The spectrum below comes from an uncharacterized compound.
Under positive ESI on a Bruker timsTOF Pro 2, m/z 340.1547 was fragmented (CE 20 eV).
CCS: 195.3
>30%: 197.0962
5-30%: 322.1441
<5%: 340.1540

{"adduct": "[M+H]+", "neutral_losses": "H2O (water) to 322.1441", "formula": "C20H21NO4", "smiles": "COc1cccc(-c2ccc(CNC(=O)C3CC(C(=O)O)C3)cc2)c1"}
